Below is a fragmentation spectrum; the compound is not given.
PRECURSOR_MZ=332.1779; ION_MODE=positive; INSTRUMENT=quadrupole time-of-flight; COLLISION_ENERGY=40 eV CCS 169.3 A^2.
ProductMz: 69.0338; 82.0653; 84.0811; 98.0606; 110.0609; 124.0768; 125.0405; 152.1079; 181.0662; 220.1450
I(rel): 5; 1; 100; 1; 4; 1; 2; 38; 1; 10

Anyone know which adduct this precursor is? [M+H]+. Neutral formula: C18H22FN3O2. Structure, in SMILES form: C1(n2cccn2)CCCN(C(=O)CCCOc2cccc(F)c2)C1.
